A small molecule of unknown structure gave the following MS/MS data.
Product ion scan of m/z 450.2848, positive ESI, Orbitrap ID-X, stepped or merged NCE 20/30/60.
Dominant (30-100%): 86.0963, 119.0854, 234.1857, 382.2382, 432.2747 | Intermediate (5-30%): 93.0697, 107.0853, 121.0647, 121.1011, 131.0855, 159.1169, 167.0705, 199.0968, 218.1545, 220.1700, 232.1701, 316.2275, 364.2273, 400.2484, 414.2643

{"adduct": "[M+H]+", "formula": "C25H39NO6", "name": "Amiaspochalasin I", "smiles": "COC(=O)C=CC(O)C(O)CCC(C)=CC1C=C(C)C(C)C2C(CC(C)C)NC(=O)C12O", "reported_from": "Aspergillus micronesiensis, Aspergillus flavipes"}
